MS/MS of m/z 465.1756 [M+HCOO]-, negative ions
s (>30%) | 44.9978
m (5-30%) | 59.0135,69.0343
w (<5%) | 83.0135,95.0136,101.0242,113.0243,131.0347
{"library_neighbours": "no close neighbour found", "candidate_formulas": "C16H29FN6O2S2 (-0.8 ppm), C21H31F3OS2 (+1.3 ppm), C17H35Cl2FN2O2S (-1.5 ppm), C22H28O8 (-2.4 ppm), C16H32ClF2N2O4P (+4.2 ppm); 76 CHNOPSFCl formulas within 5 ppm", "formula": "C22H28O8", "fragments": "131.0347 C5H7O4-, 83.0135 C4H3O2-, 69.0343 C4H5O-, 59.0135 C2H3O2-, 44.9978 CHO2-", "rdbe": "9", "class": "Lipids and lipid-like molecules > Prenol lipids", "smiles": "OCC=C(CO)C(=O)OC1CC(C)=CCC(OC(C)=O)C(C)=CC2OC(=O)C(=C)C21", "instrument": "Orbitrap ID-X", "collision_energy": "NCE 60%"}
